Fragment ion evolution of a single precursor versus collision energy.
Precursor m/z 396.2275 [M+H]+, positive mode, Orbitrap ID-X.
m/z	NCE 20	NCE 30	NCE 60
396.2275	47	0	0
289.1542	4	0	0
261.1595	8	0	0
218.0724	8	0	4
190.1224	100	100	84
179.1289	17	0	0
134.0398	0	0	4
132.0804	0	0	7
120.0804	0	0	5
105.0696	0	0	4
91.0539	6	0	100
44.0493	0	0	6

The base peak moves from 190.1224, C12H16NO+, at the lowest energy to 91.0539, C7H7+, at the highest.
fragments	190.1224 C12H16NO+; 91.0539 C7H7+
formula	C23H29N3O3
smiles	CC(NC(=O)C(c1ccccc1)N1CCC(O)CC1)C(=O)NCc1ccccc1
